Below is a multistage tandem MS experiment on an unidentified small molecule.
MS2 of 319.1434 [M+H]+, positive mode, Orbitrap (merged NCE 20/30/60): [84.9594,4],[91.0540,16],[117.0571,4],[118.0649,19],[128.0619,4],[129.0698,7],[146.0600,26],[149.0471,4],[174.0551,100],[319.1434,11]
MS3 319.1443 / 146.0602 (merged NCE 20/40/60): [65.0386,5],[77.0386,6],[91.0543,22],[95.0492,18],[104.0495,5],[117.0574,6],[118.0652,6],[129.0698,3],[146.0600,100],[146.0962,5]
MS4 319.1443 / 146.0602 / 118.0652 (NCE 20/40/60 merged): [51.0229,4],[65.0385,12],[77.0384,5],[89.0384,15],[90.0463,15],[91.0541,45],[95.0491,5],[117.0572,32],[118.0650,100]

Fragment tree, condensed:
C20H19N2O2+, minus C11H11NO gives C9H8NO+, minus CO gives C8H8N+
Q: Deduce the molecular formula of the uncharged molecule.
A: C20H18N2O2
Q: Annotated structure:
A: COc1c(C(=O)N2CC=C(c3ccccc3)C2)[nH]c2ccccc12
